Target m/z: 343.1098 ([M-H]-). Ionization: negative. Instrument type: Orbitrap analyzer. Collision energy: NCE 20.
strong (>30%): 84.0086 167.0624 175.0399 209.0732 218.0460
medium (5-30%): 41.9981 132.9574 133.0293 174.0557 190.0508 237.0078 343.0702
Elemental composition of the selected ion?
C18H16FN2O4-
Peak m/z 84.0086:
C3H2NO2-
If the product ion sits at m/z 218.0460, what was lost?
C7H8FN
Which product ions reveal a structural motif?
41.9981 = cyanate
MolecularFormula:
C18H17FN2O4
DBE:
11
Q: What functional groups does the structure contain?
alcohol, urea, benzene ring, furan, aryl fluoride
Elucidated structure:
O=C(NCc1ccc(F)cc1)NCC(O)c1ccc(-c2ccco2)o1
